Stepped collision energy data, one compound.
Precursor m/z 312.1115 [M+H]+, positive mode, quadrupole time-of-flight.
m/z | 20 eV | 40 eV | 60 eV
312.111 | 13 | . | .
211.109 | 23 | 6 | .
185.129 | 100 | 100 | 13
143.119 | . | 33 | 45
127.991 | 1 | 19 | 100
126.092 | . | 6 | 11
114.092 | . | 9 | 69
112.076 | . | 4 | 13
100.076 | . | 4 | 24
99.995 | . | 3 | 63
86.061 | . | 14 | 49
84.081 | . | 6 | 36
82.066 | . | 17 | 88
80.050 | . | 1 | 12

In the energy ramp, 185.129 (C9H17N2O2+) starts as the base peak and 127.991 (C5H3ClNO+) ends as it.
{"fragments": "211.109 C10H15N2O3+; 185.129 C9H17N2O2+; 143.119 C7H15N2O+; 127.991 C5H3ClNO+; 126.092 C7H12NO+; 114.092 C6H12NO+; 112.076 C6H10NO+; 100.076 C5H10NO+", "formula": "C14H18ClN3O3", "smiles": "CC(=O)N1CCOC2CCN(C(=O)c3cc(Cl)c[nH]3)CC21"}
